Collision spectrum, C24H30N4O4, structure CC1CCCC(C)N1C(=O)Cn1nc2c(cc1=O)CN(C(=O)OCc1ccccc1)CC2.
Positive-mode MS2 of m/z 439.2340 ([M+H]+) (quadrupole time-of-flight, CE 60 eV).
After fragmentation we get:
#Product m/z	Intensity
91.0544	28
97.1015	2
107.0610	2
114.1280	33
118.0527	5
120.0558	5
134.0717	100
178.0615	43
179.0694	78
180.0680	12
207.0646	80
235.0596	7
